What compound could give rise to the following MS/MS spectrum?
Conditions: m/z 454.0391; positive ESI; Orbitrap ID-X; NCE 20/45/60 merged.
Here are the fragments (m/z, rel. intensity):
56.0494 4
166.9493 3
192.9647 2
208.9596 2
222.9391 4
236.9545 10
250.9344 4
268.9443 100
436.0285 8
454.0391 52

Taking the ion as [M+H]+, the neutral mass is 454.0391 - 1.0073 = 453.0318 Da.
Allowing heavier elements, C21H16BrN3O4 fits at -1.3 ppm (RDBE 15).
Observed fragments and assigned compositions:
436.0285 C21H15BrN3O3+, loss of water (H2O)
250.9344 C10H4BrO3+, loss of C11H13N3O
222.9391 C9H4BrO2+, loss of C12H13N3O2
Assign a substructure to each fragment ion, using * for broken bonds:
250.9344 *C(=O)c1cc2cc(Br)ccc2oc1=O
222.9391 *c1cc2cc(Br)ccc2oc1=O
Record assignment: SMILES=Cc1c(NC(=O)c2cc3cc(Br)ccc3oc2=O)c(=O)n(-c2ccccc2)n1C; formula=C21H16BrN3O4
